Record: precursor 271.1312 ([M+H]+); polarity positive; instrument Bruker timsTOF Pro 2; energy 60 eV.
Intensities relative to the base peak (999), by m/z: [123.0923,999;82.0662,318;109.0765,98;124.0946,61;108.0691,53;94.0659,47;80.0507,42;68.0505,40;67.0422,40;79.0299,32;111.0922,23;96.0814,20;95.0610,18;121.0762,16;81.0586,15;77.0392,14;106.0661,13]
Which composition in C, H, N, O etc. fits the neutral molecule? C13H14N6O
Structure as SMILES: Cc1nn(C)c(C)c1Cc1nc(-c2cnccn2)no1
